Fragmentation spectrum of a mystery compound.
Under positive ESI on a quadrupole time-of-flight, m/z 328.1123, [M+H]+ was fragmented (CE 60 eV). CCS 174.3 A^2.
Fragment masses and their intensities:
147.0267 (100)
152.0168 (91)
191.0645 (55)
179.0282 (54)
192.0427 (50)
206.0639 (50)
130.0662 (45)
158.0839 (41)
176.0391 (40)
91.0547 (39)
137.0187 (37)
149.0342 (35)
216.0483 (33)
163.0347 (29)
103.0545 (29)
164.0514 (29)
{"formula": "C17H17N3O2S", "groups": "pyridine, thiophene, pyrimidine", "smiles": "O=c1[nH]c(Cn2ccccc2=O)nc2sc3c(c12)CCCCC3"}
